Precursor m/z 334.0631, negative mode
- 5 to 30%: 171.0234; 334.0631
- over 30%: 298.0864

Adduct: [M+Cl]-. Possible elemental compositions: C12H17N3O4S (-0.9 ppm), C10H19FNO6P (+1.0 ppm), C13H18NO5P (+4.8 ppm); 20 CHNOPSFCl formulas within 5 ppm. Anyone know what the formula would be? C12H17N3O4S. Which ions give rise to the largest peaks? 298.0864 C12H16N3O4S-, 171.0234 C6H7N2O2S-. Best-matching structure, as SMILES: CS(=O)(=O)c1ccc(NC(=O)NC2CCOCC2)cn1. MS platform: Orbitrap ID-X. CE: NCE 15%.
